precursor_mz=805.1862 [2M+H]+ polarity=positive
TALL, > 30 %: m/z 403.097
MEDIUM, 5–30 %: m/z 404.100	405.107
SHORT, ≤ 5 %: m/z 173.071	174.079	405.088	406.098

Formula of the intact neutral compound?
C19H18N2O6S
SMILES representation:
Cc1cc(S(=O)(=O)Nc2ccc3oc(C4CC4)nc3c2)ccc1OCC(=O)O
Instrument:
Bruker timsTOF Pro 2
CE:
20/40/60 eV combined
Collision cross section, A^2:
267.8
